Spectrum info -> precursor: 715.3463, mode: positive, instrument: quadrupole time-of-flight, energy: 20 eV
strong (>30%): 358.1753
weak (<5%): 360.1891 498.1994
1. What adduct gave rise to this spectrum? [2M+H]+
2. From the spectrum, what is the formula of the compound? C19H23N3O4
